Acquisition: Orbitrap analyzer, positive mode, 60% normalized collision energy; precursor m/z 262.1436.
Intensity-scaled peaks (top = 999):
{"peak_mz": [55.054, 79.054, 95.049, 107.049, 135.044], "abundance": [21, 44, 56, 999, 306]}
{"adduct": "[M+H]+", "formula": "C15H19NO3", "smiles": "O=C(CCC1CCC1)NCc1ccc(C(=O)O)cc1"}
